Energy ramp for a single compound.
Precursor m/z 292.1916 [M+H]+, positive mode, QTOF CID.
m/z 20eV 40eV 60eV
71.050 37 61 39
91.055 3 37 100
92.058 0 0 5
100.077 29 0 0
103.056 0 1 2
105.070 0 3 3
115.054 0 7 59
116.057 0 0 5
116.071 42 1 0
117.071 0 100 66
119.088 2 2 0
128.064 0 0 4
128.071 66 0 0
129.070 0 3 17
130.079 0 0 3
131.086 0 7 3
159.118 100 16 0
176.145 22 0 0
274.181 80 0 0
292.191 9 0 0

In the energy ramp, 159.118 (C12H15+) starts as the base peak and 91.055 (C7H7+) ends as it.
FRAGMENTS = 274.181 C17H24NO2+, 176.145 C12H18N+, 159.118 C12H15+, 129.070 C10H9+, 128.071 C6H10NO2+, 117.071 C9H9+, 116.071 C5H10NO2+, 115.054 C9H7+
FORMULA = C17H25NO3
SMILES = c1cccc(CC(C)(CNC(=O)C2CCCO2)C(C)O)c1
NAME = N-(2-benzyl-3-hydroxy-2-methylbutyl)oxolane-2-carboxamide
